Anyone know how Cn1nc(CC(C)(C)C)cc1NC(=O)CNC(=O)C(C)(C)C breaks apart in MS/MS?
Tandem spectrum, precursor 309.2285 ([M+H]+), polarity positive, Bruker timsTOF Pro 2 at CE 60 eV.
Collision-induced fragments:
ABUNDANT (30-100%) at m/z 96.0558 [C4H6N3+], 98.0715 [C4H8N3+], 110.0715 [C5H8N3+], 111.0795, 168.1498 [C9H18N3+].
LESS ABUNDANT (5-30%) at m/z 81.0448 [C4H5N2+], 95.0609 [C5H7N2+], 97.0631 [C6H9O+], 108.0555 [C5H6N3+], 123.0794, 180.1501 [C10H18N3+].
LOW ABUNDANCE (0-5%) at m/z 68.0494 [C4H6N+], 83.0609 [C4H7N2+], 122.0711 [C6H8N3+], 194.1294 [C10H16N3O+].
